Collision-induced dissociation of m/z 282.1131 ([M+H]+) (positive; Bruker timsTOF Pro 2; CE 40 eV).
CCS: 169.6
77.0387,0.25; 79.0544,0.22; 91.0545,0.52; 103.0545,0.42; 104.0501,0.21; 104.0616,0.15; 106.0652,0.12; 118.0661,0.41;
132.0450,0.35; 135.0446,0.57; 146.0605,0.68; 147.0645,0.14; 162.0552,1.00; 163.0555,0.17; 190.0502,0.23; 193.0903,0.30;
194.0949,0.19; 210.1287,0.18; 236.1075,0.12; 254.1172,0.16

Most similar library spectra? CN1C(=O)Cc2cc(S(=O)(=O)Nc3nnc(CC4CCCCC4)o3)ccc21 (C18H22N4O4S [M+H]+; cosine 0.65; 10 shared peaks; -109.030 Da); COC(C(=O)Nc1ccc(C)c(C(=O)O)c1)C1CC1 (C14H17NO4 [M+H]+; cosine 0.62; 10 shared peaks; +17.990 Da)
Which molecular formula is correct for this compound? C17H15NO3
Structure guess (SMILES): Cc1ccc(NC(=O)C2Cc3ccccc32)cc1C(=O)O
